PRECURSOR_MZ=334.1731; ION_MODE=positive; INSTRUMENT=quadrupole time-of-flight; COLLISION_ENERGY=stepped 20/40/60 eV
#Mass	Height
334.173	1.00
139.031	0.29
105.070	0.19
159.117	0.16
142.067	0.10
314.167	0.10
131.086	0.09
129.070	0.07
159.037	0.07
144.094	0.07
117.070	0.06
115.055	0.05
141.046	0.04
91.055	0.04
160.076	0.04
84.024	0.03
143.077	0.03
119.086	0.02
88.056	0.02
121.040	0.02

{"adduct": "[M+H]+", "formula": "C18H21F2N3O", "smiles": "Cc1ccc(C2CC(C)N(C(=O)c3ccnn3CC(F)F)C2)cc1"}
